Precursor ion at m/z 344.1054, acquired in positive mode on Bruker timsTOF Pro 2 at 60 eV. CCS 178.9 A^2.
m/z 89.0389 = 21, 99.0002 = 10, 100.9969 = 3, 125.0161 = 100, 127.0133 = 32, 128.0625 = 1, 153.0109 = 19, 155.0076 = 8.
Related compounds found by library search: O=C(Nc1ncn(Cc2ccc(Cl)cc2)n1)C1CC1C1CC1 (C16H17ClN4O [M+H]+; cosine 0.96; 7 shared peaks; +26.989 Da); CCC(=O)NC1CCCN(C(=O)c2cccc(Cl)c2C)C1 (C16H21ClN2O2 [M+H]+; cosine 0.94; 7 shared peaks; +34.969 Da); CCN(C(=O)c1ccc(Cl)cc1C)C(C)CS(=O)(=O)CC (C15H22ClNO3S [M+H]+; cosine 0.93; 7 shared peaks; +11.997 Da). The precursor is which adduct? [M+H]+. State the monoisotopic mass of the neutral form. 343.0975. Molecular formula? C19H18ClNO3. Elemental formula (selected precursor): C19H19ClNO3+. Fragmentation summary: 153.0109 C8H6ClO+; 125.0161 C7H6Cl+; 89.0389 C7H5+. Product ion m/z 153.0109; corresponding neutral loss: C11H13NO2. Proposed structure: C1(c2ccccc2)CN(C(=O)c2cccc(Cl)c2C)CC1C(=O)O.
